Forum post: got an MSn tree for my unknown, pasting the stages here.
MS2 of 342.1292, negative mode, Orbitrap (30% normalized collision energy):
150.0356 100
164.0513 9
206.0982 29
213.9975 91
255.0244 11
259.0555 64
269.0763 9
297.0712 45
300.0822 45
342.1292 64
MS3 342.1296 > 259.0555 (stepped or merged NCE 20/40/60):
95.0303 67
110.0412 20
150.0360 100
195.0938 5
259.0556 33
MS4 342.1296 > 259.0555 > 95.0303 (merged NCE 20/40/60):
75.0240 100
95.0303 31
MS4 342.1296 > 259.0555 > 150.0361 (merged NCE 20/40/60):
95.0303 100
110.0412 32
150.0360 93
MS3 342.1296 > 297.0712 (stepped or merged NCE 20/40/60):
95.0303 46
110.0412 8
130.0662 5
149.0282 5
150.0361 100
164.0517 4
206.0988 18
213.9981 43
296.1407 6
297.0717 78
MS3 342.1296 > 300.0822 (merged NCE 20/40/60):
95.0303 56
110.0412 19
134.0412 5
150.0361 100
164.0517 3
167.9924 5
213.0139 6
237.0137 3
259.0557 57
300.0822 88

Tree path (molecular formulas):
C15H21FN3O3S- -(C5H9N)-> C10H12FN2O3S- -(C4H8N2O3S)-> C6H4F-
C15H21FN3O3S- -(C5H9N)-> C10H12FN2O3S- -(C2H7NO2S)-> C8H5FNO-
C15H21FN3O3S- -(C2H7N)-> C13H14FN2O3S-
C15H21FN3O3S- -(C3H6)-> C12H15FN3O3S-
Ionized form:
[M-H]-
Neutral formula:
C15H22FN3O3S
Please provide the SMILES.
CC1CC(NS(=O)(=O)c2cc(F)ccc2NCC(=O)N(C)C)C1
